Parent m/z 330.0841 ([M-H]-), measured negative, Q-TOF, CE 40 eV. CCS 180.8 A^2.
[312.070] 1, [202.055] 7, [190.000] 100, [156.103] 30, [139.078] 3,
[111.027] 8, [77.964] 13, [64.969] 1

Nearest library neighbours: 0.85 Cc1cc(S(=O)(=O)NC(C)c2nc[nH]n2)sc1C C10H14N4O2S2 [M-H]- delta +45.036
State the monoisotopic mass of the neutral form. 331.0912
Neutral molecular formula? C14H21NO4S2
Can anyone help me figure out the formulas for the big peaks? 190.000 C6H8NO2S2-, 156.103 C8H14NO2-, 77.964 NO2S-
In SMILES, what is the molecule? Cc1cc(S(=O)(=O)NCC2CCC(C(=O)O)CC2)sc1C
